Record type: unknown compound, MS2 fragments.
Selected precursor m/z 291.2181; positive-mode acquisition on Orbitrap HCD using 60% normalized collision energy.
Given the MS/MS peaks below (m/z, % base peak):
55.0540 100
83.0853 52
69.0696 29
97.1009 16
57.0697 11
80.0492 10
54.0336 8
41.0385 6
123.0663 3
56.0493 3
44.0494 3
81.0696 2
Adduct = [M+H]+
Formula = C16H26N4O
Smiles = CCC(C(=O)N1CCn2nncc2C1)C1CCC(C)CC1
Name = 2-(4-methylcyclohexyl)-1-{4H,5H,6H,7H-[1,2,3]triazolo[1,5-a]pyrazin-5-yl}butan-1-one
